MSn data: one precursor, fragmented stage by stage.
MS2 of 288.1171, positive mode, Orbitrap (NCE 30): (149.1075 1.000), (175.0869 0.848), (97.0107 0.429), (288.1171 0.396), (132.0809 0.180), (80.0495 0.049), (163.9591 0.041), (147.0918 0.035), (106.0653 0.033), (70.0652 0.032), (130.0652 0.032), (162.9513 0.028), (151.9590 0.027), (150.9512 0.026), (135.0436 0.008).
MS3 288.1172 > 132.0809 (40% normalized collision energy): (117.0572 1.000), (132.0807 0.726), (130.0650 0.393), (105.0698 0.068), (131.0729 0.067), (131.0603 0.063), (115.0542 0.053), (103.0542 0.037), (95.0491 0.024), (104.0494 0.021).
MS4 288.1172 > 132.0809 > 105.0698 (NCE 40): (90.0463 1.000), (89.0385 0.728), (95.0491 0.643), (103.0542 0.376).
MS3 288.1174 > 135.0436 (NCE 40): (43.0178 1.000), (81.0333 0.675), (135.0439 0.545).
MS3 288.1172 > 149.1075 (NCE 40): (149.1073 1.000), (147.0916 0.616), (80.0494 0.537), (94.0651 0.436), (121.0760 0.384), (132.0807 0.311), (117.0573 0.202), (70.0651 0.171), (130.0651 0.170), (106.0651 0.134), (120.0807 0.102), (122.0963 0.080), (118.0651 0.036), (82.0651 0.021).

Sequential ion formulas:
C15H18N3OS+ -(C6H8N2OS)-> C9H10N+ -(CHN)-> C8H9+
C15H18N3OS+ -(C6H5NOS)-> C9H13N2+
- What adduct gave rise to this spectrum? [M+H]+
- Formula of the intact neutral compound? C15H17N3OS
- Structure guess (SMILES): C1CC(c2cccnc2)N(C(=O)NCc2ccsc2)C1
